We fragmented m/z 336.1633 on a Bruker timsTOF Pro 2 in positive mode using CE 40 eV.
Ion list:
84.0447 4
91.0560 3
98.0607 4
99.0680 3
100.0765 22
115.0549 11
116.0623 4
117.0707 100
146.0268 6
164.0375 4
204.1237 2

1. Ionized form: [M+H]+
2. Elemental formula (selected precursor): C18H26NO3S+
3. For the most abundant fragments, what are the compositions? 164.0375 C5H10NO3S+, 146.0268 C5H8NO2S+, 117.0707 C9H9+, 116.0623 C9H8+, 115.0549 C9H7+, 100.0765 C5H10NO+, 98.0607 C5H8NO+, 84.0447 C4H6NO+
4. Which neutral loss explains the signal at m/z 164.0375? C13H16
5. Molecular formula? C18H25NO3S
6. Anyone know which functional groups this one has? amide, benzene ring
7. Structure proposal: CC(C)(C)S(=O)(=O)CC(=O)N(C1CC1)C1CCc2ccccc21
